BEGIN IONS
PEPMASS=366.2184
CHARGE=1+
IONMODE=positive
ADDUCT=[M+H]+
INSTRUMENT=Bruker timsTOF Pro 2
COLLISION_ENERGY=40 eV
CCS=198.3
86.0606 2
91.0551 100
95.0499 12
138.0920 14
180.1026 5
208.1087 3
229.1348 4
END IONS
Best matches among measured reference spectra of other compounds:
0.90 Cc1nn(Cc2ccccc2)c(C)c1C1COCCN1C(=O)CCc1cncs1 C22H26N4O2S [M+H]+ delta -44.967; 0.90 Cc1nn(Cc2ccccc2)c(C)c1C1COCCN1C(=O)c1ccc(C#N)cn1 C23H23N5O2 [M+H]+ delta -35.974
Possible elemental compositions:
C22H27N3O2 (+2.2 ppm), C19H31ClF3N (+3.9 ppm), C17H25F2N7 (-7.7 ppm), C20H26F3N3 (+8.9 ppm); 34 CHNOPSFCl formulas within 10 ppm
Molecular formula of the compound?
C22H27N3O2
Q: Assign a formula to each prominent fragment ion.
229.1348 C14H17N2O+, 180.1026 C10H14NO2+, 138.0920 C8H12NO+, 95.0499 C6H7O+, 91.0551 C7H7+
Putative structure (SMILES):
Cc1nn(Cc2ccccc2)c(C)c1C1COCCN1C(=O)C#CC(C)C
